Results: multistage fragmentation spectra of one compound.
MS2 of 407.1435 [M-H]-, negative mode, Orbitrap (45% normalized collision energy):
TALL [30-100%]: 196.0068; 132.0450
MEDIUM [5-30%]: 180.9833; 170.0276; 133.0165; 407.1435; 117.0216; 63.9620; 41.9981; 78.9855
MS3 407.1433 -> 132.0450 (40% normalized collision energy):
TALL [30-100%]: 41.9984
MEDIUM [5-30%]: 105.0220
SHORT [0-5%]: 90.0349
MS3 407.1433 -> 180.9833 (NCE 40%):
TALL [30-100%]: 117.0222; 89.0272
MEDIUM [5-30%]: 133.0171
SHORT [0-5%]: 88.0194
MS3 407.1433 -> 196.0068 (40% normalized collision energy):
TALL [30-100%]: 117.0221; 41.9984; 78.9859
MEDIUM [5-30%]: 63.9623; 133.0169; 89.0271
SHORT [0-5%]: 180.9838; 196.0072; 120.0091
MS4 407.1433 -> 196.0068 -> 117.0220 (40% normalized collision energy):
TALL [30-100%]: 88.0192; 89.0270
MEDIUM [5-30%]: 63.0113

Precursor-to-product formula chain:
C23H23N2O3S- -(C15H17NO2S)-> C8H6NO-
C23H23N2O3S- -(C16H20N)-> C7H3NO3S-
C23H23N2O3S- -(C15H17N)-> C8H6NO3S- -(CH3O2S)-> C7H3NO-
Based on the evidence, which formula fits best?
C23H24N2O3S
Resolved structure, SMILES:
CS(=O)(=O)c1cccc(NC(=O)N2CCC(c3cccc4ccccc34)CC2)c1
